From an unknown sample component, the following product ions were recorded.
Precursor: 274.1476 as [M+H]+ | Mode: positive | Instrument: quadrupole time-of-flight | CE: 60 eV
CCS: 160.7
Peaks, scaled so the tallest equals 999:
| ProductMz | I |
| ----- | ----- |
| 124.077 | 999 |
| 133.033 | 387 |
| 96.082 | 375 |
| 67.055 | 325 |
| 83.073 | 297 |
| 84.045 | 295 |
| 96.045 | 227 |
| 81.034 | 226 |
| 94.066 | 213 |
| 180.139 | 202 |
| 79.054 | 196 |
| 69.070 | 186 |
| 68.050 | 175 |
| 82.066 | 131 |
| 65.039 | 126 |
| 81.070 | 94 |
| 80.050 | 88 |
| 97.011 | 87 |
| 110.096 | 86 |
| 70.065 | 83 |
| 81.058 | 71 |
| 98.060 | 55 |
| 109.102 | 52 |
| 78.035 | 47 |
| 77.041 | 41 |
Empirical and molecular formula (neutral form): C13H23NO3S. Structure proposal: CC(C)CN(C(=O)CC1CCS(=O)(=O)C1)C1CC1.
